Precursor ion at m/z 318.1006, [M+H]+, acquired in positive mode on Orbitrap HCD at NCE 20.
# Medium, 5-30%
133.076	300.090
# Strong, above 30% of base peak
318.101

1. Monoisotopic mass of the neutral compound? 317.0931
2. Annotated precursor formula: C16H17ClN3O2+
3. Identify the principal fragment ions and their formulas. 300.090 C16H15ClN3O+; 133.076 C8H9N2+
4. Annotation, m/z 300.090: C16H15ClN3O+
5. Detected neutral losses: H2O (water) to 300.090
6. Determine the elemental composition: C16H16ClN3O2
7. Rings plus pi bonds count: 10
8. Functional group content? amide, methoxy, benzene ring, pyrimidine, aryl chloride
9. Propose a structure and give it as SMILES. COc1ccc(NC(=O)c2cc(C)nc(C3CC3)n2)cc1Cl
